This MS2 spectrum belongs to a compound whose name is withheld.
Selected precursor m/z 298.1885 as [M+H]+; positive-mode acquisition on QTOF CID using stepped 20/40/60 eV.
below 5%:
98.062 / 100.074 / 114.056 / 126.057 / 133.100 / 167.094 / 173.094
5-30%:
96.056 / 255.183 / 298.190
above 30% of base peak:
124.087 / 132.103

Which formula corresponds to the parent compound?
C13H23N5O3
Notes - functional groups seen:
methoxy, urea, morpholine
Annotation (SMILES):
CCn1nc(C)c(CNC(=O)N2CCOC(COC)C2)n1
